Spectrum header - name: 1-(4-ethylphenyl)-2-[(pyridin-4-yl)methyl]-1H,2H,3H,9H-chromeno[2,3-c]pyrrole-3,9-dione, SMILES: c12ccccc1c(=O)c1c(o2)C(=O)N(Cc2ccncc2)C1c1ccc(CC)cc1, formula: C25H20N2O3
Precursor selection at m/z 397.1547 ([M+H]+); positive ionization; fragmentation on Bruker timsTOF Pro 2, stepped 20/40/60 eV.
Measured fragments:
Peak m/z,relative abundance,assignment
397.1566,100,C25H21N2O3+
291.0786,16,
80.0497,11,C5H6N+
318.1136,6,C20H16NO3+
107.0608,6,C6H7N2+
263.0846,5,
290.0913,3,
135.0557,3,C7H7N2O+
275.1072,2,C19H15O2+
Ion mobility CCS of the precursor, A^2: 200.6
